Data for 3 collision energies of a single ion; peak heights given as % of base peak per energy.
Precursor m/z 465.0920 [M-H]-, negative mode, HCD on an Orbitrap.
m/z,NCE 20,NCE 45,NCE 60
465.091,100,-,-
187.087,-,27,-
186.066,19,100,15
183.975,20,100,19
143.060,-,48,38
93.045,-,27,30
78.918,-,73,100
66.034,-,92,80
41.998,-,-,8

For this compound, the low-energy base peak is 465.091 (C23H22BrN4O2-) and the high-energy base peak is 78.918 (Br-).
1. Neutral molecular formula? C23H23BrN4O2
2. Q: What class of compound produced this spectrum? Piperidines / N-acylpiperidines
3. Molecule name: N-(4-BROMO-2-METHYLPHENYL)-1-[1-(PYRIDIN-3-YL)-1H-PYRROLE-2-CARBONYL]PIPERIDINE-4-CARBOXAMIDE
4. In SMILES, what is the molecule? Cc1cc(Br)ccc1NC(=O)C1CCN(C(=O)c2cccn2-c2cccnc2)CC1
